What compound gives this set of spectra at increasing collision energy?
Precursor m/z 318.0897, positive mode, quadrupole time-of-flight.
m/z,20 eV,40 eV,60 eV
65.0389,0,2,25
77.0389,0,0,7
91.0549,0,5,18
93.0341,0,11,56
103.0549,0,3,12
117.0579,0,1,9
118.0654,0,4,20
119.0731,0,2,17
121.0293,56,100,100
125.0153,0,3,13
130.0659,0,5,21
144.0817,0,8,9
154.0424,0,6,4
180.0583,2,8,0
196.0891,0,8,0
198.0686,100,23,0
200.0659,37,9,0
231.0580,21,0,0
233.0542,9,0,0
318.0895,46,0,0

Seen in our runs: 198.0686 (C10H13ClNO+) tops the low-energy scan, 121.0293 (C7H5O2+) tops the high-energy scan.
Fragmented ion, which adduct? [M+H]+. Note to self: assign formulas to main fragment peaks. 198.0686 C10H13ClNO+; 130.0659 C9H8N+; 125.0153 C7H6Cl+; 121.0293 C7H5O2+; 119.0731 C8H9N+; 118.0654 C8H8N+; 103.0549 C8H7+; 93.0341 C6H5O+. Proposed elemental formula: C17H16ClNO3. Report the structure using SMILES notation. c1cccc(C(=O)N2CCOC(c3ccccc3Cl)C2)c1O.
